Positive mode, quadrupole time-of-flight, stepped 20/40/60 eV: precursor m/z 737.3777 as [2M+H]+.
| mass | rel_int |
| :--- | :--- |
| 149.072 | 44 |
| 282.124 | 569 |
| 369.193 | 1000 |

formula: C20H24N4O3
groups: amide; benzene ring; pyridine; morpholine
smiles: n1cc(C(=O)Nc2ccc(C)c(C(=O)N3CCOCC3)c2)ccc1N(C)C
name: 6-(dimethylamino)-N-[4-methyl-3-(morpholine-4-carbonyl)phenyl]pyridine-3-carboxamide
